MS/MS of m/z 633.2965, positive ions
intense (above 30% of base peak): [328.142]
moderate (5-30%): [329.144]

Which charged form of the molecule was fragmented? [2M+Na]+. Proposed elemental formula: C19H19N3O. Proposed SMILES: Cn1ccc2c(C(=O)N3CCCC3c3ccccn3)cccc21. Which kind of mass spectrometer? Bruker timsTOF Pro 2. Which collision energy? stepped 20/40/60 eV. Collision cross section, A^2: 252.0.
